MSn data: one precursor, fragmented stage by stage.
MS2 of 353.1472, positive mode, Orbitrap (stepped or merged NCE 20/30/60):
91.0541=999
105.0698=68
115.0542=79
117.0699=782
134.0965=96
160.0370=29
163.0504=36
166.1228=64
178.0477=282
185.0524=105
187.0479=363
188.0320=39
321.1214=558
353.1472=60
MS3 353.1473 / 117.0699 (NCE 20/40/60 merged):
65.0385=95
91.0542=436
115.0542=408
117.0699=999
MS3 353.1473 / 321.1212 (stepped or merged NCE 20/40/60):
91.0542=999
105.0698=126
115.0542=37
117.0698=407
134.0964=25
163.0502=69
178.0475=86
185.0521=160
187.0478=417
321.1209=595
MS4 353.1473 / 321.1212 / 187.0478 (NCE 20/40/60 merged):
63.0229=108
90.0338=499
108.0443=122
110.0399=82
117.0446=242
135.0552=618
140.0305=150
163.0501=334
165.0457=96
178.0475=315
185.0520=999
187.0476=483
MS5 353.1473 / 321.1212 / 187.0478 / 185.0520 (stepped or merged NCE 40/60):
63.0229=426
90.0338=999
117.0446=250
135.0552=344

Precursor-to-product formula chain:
C18H20F3N2O2+, minus C9H11F3N2O2 gives C9H9+
C18H20F3N2O2+, minus CH4O gives C17H16F3N2O+, minus C9H10O gives C8H6F3N2+
Adduct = [M+H]+
Formula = C18H19F3N2O2
Smiles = COCC(Cc1ccccc1)NC(=O)Cc1cccc(C(F)(F)F)n1
